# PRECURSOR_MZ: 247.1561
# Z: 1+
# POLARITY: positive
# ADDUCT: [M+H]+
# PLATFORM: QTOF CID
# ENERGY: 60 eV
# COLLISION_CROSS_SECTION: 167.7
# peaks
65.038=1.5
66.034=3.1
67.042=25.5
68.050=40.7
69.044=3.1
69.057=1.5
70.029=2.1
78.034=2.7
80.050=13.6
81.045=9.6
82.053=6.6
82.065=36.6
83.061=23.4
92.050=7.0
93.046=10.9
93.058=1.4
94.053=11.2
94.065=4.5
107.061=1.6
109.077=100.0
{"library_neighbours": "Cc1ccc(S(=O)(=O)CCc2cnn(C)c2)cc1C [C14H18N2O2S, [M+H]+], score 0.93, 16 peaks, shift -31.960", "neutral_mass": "246.1481", "formula": "C13H18N4O", "fragments": "109.077 C6H9N2+, 94.053 C5H6N2+, 93.046 C5H5N2+, 83.061 C4H7N2+, 80.050 C5H6N+", "rdbe": "7", "name": "3-(1-ethylcyclopropyl)-5-[1-(1-methyl-1H-pyrazol-4-yl)ethyl]-1,2,4-oxadiazole", "smiles": "CCC1(c2noc(C(C)c3cnn(C)c3)n2)CC1"}
